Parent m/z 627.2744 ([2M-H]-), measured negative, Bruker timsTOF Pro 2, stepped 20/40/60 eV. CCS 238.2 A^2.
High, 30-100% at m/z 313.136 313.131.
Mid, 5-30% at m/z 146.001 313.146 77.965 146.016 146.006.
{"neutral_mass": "314.1413", "precursor_ion": "C26H43N8O6S2-", "fragments": "146.001 C3H4N3O2S-; 77.965 NO2S-", "formula": "C13H22N4O3S", "smiles": "CC1CCCC(NC(=O)CCn2cc(S(N)(=O)=O)cn2)C1", "name": "N-(3-methylcyclohexyl)-3-(4-sulfamoyl-1H-pyrazol-1-yl)propanamide"}
